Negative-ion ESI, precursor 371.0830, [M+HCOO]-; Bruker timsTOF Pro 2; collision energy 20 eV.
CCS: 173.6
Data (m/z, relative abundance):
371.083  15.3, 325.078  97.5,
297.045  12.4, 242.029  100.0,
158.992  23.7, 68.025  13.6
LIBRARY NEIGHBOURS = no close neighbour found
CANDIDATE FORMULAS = C13H15FN4O3S (-0.3 ppm), C11H17F3N4S2 (+0.4 ppm), C11H9F3N8O (-1.1 ppm), C12H22O6S2 (-3.0 ppm), C8H19ClN8S2 (-4.5 ppm); 81 CHNOPSFCl formulas within 10 ppm
FORMULA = C13H15FN4O3S
GROUPS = alcohol; sulfonamide; benzene ring; pyrrolidine; aryl fluoride
NAME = 1-(4-fluorobenzenesulfonyl)-3-[(1H-1,2,3-triazol-1-yl)methyl]pyrrolidin-3-ol
SMILES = O=S(=O)(c1ccc(F)cc1)N1CCC(O)(Cn2ccnn2)C1
